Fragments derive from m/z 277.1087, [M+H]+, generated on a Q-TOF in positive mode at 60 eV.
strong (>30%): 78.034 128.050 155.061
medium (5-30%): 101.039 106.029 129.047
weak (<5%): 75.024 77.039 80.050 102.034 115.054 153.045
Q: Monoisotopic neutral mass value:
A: 276.1011
Q: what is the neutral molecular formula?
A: C16H12N4O
Q: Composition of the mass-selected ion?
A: C16H13N4O+
Q: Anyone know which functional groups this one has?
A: amide, pyridine
Q: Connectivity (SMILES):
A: O=C(Nc1ccc(-c2ccccn2)cn1)c1cccnc1
